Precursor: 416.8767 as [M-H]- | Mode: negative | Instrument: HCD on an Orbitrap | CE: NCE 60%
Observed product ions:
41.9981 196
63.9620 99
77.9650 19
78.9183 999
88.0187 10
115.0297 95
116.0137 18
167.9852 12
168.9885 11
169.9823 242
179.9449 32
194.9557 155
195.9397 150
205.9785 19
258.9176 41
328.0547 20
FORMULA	C13H8BrClN2O3S2
GROUPS	amide, nitrile, sulfonamide, benzene ring, thiophene, aryl chloride, aryl bromide
SMILES	N#Cc1cc(Br)cc(S(=O)(=O)NC(=O)Cc2ccc(Cl)s2)c1
